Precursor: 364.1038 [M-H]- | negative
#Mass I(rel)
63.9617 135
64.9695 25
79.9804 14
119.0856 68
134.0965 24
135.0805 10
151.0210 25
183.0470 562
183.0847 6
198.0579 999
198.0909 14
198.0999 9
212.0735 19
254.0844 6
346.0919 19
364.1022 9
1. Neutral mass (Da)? 365.1119
2. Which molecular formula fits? C18H23NO3S2
3. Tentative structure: c12sccc1C(O)(CNS(=O)(=O)c1cc(C)c(C)cc1C)CCC2
4. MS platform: Orbitrap ID-X
5. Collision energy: 45% (normalized)
